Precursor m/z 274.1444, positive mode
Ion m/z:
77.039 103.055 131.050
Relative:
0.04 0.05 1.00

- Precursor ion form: [M+H]+
- What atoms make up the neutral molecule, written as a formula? C16H19NO3
- Exercise: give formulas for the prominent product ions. 131.050 C9H7O+, 103.055 C8H7+, 77.039 C6H5+
- So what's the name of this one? rac-(2R,4R)-1-[(1-benzofuran-2-yl)methyl]-2-methylpiperidine-4-carboxylic acid
- Compound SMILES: C(c1cc2ccccc2o1)N1CCC(C(=O)O)CC1C
- Which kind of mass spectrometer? Bruker timsTOF Pro 2
- Which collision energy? 40 eV
- Collision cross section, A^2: 164.1
